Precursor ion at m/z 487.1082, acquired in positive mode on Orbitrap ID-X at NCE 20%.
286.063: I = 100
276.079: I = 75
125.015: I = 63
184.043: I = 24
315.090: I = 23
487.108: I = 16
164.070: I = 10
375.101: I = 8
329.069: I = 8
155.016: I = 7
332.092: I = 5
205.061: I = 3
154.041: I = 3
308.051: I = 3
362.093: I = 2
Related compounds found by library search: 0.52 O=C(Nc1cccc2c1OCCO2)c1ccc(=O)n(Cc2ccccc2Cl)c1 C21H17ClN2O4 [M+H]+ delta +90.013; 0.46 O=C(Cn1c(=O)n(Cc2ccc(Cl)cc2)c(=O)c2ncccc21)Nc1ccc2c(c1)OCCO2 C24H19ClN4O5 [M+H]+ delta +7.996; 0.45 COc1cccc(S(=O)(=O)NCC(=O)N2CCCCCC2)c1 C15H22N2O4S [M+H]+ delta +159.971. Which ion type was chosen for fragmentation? [M+H]+. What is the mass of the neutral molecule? 486.1016. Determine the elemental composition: C24H23ClN2O5S. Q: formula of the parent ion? C24H24ClN2O5S+. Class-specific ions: 125.015 = chlorobenzyl. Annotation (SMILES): Cc1ccc(S(=O)(=O)N(CC(=O)Nc2ccc3c(c2)OCCO3)Cc2ccc(Cl)cc2)cc1.
